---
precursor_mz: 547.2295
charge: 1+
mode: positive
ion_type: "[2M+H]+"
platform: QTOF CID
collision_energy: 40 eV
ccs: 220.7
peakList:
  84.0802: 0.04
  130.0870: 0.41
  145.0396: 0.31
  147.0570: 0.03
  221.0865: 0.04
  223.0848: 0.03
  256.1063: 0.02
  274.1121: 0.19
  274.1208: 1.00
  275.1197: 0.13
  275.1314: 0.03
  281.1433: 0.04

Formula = C14H15N3O3
Smiles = O=C(O)C1CCCN(C(=O)c2c[nH]c3ncccc23)C1
